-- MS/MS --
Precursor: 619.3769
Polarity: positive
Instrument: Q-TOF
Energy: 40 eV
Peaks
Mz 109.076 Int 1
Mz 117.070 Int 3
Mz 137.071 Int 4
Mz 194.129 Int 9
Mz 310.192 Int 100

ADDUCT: [2M+H]+
FORMULA: C19H23N3O
SMILES: Cc1n[nH]c(C)c1CC(=O)N(C1CC1)C1CCc2ccccc21
